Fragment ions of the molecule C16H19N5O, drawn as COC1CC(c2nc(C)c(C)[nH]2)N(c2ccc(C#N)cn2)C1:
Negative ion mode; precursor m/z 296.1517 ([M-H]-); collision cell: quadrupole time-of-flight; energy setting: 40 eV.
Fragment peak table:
LARGE, > 30 %: 118.0407 [C6H4N3-] 133.0768 [C8H9N2-] | MEDIUM, 5–30 %: 91.0308 [C5H3N2-] 116.0252 [C6H2N3-] 129.0454 [C8H5N2-] 156.0566 [C9H6N3-] | SMALL, ≤ 5 %: 131.0606 [C8H7N2-] 155.0481 248.0940 [C14H10N5-]
